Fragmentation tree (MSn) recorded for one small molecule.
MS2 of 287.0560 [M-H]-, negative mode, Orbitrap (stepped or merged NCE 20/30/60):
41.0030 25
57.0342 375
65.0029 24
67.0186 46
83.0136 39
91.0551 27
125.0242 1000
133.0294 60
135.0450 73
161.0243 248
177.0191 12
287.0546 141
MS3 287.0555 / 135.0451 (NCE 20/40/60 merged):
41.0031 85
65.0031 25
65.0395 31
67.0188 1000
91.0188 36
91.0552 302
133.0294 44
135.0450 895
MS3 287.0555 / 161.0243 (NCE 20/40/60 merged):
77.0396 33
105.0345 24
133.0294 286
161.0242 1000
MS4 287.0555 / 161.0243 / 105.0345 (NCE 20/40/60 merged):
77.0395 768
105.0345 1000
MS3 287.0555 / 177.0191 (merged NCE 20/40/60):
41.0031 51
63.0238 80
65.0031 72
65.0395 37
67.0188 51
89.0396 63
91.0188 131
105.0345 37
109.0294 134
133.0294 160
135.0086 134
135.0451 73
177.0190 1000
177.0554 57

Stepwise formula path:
C15H11O6-, minus C7H4O4 gives C8H7O2-
C15H11O6-, minus C6H6O3 gives C9H5O3-, minus C2O2 gives C7H5O-
C15H11O6-, minus C6H6O2 gives C9H5O4-
Q: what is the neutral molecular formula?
C15H12O6
Structure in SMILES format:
c1(O)cccc(O)c1C1CC(=O)c2c(O)cc(O)cc2O1
Record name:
4H-1-Benzopyran-4-one, 2-(2,6-dihydroxyphenyl)-2,3-dihydro-5,7-dihydroxy-, (2S)-
